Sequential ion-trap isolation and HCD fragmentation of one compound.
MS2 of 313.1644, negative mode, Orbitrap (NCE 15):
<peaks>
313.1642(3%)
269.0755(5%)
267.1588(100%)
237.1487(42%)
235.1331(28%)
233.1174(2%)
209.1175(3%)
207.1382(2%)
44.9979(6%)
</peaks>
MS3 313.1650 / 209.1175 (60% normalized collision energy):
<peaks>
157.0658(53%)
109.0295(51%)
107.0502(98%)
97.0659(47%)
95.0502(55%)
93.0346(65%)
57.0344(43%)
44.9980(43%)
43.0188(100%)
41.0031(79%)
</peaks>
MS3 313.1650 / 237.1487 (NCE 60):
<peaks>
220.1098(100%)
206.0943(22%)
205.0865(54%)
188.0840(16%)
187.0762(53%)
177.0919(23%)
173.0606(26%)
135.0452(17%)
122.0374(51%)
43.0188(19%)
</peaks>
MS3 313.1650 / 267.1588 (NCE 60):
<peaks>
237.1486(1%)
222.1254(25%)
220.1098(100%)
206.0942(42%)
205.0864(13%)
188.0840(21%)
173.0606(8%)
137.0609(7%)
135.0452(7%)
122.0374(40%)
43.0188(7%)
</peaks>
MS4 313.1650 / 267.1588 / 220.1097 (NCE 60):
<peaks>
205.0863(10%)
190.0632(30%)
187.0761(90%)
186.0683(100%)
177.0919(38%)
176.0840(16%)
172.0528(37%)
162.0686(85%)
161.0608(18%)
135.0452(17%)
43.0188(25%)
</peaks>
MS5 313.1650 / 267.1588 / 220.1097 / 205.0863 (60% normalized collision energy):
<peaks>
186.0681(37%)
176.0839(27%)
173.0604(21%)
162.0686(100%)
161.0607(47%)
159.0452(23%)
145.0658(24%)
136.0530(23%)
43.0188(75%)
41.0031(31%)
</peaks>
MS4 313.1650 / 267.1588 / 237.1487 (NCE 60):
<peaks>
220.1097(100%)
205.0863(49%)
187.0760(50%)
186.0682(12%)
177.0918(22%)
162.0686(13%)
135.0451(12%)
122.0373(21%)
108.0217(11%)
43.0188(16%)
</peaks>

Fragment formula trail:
C16H25O6-, minus C4H8O3 gives C12H17O3-
C16H25O6-, minus C2H4O3 gives C14H21O3-
C16H25O6-, minus CH2O2 gives C15H23O4-, minus C2H7O gives C13H16O3-, minus CH3 gives C12H13O3-
C16H25O6-, minus CH2O2 gives C15H23O4-, minus CH2O gives C14H21O3-
adduct	[M+HCOO]-
formula	C15H24O4
np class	Terpenoids > Sesquiterpenoids
smiles	CC1=CC(=O)C2C(C)(C)CC(O)CC2(C)C1(O)CO
name	Ustusol b
reported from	Aspergillus ustus, Aspergillus insuetus
